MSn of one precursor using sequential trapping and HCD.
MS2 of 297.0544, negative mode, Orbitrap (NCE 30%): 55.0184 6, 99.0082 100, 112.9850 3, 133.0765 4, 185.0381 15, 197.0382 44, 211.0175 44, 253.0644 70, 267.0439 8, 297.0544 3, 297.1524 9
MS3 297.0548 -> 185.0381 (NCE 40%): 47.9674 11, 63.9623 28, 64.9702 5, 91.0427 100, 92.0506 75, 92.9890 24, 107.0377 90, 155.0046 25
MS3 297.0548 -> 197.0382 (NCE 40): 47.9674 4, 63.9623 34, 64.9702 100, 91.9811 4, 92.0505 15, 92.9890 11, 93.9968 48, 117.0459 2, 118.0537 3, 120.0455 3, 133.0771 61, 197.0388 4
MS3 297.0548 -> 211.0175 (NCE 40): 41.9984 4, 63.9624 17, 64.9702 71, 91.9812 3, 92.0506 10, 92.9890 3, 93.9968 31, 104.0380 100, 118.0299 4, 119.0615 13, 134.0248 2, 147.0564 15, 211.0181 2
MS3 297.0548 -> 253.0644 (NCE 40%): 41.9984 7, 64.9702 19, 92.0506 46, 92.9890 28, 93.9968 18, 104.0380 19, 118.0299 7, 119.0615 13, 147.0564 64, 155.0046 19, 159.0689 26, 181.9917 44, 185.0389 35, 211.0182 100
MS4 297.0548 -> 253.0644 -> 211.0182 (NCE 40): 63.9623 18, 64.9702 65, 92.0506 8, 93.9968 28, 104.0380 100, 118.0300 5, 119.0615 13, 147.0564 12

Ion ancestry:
C12H13N2O5S- -(C5H4O3)-> C7H9N2O2S-
C12H13N2O5S- -(C4H4O3)-> C8H9N2O2S-
C12H13N2O5S- -(C4H6O2)-> C8H7N2O3S-
C12H13N2O5S- -(CO2)-> C11H13N2O3S- -(C3H6)-> C8H7N2O3S-
ADDUCT: [M-H]-
FORMULA: C12H14N2O5S
SMILES: O=S(=O)(NC)c1ccc(N2CC(C(=O)O)CC2=O)cc1
